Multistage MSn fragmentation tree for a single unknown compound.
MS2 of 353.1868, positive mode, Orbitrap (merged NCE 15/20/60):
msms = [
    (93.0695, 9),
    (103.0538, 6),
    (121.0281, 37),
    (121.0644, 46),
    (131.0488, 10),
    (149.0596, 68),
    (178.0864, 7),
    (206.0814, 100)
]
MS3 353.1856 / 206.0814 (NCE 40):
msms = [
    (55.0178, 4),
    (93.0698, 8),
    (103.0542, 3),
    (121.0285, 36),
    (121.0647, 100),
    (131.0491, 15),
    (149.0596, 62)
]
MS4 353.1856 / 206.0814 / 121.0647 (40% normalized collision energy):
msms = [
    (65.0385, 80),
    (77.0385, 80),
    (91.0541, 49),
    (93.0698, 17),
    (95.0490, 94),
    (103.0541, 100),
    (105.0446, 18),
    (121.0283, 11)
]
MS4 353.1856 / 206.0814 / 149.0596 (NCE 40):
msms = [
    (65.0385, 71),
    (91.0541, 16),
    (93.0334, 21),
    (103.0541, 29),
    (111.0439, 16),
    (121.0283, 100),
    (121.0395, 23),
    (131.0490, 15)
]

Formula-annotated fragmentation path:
C21H25N2O3+, minus C10H13N gives C11H12NO3+, minus C3H3NO2 gives C8H9O+
C21H25N2O3+, minus C10H13N gives C11H12NO3+, minus C2H3NO gives C9H9O2+
PRECURSOR_TYPE: [M+H]+
What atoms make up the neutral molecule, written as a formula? C21H24N2O3
Suggested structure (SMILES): CCOc1ccccc1C(=O)NCC(=O)NC1CC(c2ccccc2)C1
